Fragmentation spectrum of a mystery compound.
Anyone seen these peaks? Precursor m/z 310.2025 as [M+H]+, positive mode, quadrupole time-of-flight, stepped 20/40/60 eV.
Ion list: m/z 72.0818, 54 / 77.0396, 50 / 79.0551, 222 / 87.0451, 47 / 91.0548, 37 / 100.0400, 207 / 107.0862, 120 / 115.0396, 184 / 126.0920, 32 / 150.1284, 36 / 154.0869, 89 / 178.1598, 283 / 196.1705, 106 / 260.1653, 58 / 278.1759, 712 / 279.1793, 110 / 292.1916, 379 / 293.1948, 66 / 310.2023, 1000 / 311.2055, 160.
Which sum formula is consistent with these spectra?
C17H27NO4
Substructures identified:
ester; amide; methoxy; morpholine
Proposed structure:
COC(=O)CCC(=O)N1CC(C)(C)OC2(CC3CCC2C3)C1
